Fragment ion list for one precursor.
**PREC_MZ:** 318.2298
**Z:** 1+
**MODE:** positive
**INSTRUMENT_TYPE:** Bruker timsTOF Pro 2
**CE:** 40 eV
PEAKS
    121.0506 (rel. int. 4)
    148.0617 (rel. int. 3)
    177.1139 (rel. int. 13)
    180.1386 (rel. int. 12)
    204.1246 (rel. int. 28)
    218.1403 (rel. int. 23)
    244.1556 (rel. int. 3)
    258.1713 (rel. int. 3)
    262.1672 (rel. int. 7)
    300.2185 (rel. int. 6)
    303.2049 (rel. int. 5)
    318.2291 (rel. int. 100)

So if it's [M+H]+, the molecule itself is 318.2298 - 1.0073 = 317.2225 Da.
Exam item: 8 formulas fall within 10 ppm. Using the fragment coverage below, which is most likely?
C14H28FN5O2 -0.6 ppm, 28%
C15H32N3O2P -2.2 ppm, 94%
C16H32ClN3O -2.7 ppm, 83%
C17H27N5O +3.0 ppm, 100%
C16H31NO5 +7.3 ppm, 89%
C17H27N5O accounts for the largest share of fragment intensity and is selected (+3.0 ppm, RDBE 7).
So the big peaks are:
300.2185 C17H26N5+, loss of water (H2O)
262.1672 C13H20N5O+, loss of butene (C4H8)
218.1403 C11H16N5+, loss of C6H12O
204.1246 C10H14N5+, loss of C7H14O
177.1139 C9H13N4+, loss of C8H15NO
Observed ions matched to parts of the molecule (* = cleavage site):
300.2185 *C1CCN(c2ccc3nnc(C(C)(C)C)n3n2)CC(C)(C)C1
262.1672 *c1nnc2ccc(N3CCC(O)CC(C)(C)C3)nn12
177.1139 *c1ccc2nnc(C(C)(C)C)n2n1
Note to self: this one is CC1(C)CC(O)CCN(c2ccc3nnc(C(C)(C)C)n3n2)C1, C17H27N5O.
